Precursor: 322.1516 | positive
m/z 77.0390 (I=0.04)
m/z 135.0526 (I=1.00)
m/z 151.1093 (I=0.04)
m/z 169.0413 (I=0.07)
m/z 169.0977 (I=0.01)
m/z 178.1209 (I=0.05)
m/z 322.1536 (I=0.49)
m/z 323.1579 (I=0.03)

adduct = [M+Na]+
neutral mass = 299.1634
formula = C17H21N3O2
diagnostic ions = 77.0390 = phenyl
groups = urea; benzene ring
smiles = Cc1nc(NC(=O)NCC2CCCc3ccccc32)oc1C
instrument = Bruker timsTOF Pro 2
collision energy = 20/40 eV combined
ccs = 174.0
